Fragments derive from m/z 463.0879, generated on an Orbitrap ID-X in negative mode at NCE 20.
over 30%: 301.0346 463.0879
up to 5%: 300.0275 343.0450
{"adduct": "[M-H]-", "candidate_formulas": "C21H20O12 (-0.6 ppm), C16H21ClN4O10 (+1.2 ppm), C26H22ClO4P (+1.6 ppm), C20H17N8O2PS (+4.1 ppm); 204 CHNOPSFCl formulas within 5 ppm", "formula": "C21H20O12", "precursor_ion": "C21H19O12-", "fragments": "301.0346 C15H9O7-", "np_class": "Shikimates and Phenylpropanoids / Flavonoids / Flavones", "name": "6-Hydroxyluteolin 7-glucoside", "smiles": "O=c1cc(-c2ccc(O)c(O)c2)oc2cc(OC3OC(CO)C(O)C(O)C3O)c(O)c(O)c12"}
